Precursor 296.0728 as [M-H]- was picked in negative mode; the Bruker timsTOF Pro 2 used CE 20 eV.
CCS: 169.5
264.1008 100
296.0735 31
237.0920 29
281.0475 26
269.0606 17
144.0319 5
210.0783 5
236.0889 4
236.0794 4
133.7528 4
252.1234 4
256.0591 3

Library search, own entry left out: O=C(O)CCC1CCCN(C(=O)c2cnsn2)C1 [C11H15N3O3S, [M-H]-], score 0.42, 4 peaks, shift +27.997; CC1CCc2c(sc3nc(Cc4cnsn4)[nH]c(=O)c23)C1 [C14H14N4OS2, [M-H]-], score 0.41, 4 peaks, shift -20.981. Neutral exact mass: 297.0797. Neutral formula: C13H11N7S. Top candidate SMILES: Cc1nc2nc(Sc3nccnc3C#N)nn2c(C)c1C.
